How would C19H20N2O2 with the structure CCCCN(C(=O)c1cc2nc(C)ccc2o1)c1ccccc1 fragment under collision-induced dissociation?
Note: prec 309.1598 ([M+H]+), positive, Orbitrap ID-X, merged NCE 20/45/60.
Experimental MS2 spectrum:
# Large
134.0600 [C8H8NO+], 309.1598 [C19H21N2O2+]
# Medium
104.0494 [C7H6N+], 106.0651 [C7H8N+], 133.0523 [C8H7NO+], 162.0550 [C9H8NO2+], 224.0946 [C14H12N2O+], 253.0971 [C15H13N2O2+]
# Small
79.0541 [C6H7+], 105.0573 [C7H7N+], 124.0757, 148.1120 [C10H14N+], 160.0393 [C9H6NO2+], 225.1024 [C14H13N2O+]
